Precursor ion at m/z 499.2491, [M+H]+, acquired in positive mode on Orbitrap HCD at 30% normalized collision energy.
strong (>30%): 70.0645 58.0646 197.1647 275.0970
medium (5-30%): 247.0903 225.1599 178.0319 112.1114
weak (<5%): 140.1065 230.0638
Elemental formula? C25H34N6O3S
Moieties: amide, secondary amine, benzene ring, pyrrolidine
Canonical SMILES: CNC(C)C(=O)NC(C(=O)N1CCCC1C(=O)Nc1snnc1-c1ccccc1)C1CCCCC1
